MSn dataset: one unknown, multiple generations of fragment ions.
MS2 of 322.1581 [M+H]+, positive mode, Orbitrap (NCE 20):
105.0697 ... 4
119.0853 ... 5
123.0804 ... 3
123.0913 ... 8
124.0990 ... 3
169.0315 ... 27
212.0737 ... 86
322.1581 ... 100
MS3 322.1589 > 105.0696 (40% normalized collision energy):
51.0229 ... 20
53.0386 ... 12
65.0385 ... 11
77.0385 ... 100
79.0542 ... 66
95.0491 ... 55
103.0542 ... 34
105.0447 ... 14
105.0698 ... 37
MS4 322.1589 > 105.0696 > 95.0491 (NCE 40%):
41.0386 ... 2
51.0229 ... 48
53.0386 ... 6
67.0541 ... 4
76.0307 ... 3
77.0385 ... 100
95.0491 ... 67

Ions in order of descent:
C16H24N3O2S+ -(C8H15N3O2S)-> C8H9+
Question: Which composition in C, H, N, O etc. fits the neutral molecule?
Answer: C16H23N3O2S
Question: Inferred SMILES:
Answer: N(C)(Cc1c(C)nn(C)c1C)S(=O)(=O)c1cc(C)ccc1C
